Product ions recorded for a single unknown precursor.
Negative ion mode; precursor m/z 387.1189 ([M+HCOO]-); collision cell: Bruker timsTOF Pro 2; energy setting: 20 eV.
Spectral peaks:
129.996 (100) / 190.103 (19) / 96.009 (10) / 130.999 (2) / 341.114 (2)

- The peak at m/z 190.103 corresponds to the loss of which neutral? C5H8FNO4S
- What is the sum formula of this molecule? C16H20F2N2O2S
- Which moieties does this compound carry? amide, thioether, benzene ring, aryl fluoride
- SMILES: c1ccc(F)c(C2(CNC(=O)CSCC(N)=O)CCCC2)c1F
- Name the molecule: 2-[(carbamoylmethyl)sulfanyl]-N-{[1-(2,6-difluorophenyl)cyclopentyl]methyl}acetamide
